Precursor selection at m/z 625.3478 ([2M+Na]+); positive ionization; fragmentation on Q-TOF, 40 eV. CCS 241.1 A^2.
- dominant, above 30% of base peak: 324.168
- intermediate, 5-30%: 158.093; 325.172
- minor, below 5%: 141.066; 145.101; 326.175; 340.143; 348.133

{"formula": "C17H23N3O2", "precursor_ion": "C34H46N6NaO4+", "fragments": "324.168 C17H23N3NaO2+, 158.093 C6H12N3O2+, 145.101 C11H13+", "groups": "amide; urea; benzene ring; pyrrolidine", "smiles": "CC(NC(=O)N1CCC(C(N)=O)C1)c1ccc2c(c1)CCC2", "name": "N1-[1-(2,3-dihydro-1H-inden-5-yl)ethyl]pyrrolidine-1,3-dicarboxamide"}
